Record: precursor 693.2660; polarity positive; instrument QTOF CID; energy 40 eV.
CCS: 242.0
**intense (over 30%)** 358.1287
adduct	[2M+Na]+
formula	C18H17N5O2
